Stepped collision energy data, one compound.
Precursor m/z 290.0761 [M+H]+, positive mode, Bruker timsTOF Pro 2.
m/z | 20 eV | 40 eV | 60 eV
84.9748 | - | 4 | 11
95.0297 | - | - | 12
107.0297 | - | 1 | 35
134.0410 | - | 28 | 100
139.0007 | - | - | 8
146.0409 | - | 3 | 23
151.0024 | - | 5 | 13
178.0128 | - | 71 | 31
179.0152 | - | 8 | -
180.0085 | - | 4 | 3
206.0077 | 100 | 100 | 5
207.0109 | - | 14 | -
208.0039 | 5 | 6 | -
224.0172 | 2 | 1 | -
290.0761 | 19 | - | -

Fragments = 206.0077 C10H5FNOS+, 178.0128 C9H5FNS+, 95.0297 C6H4F+
Formula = C14H12FN3OS
Smiles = CN(CCC#N)C(=O)c1csc(-c2ccccc2F)n1
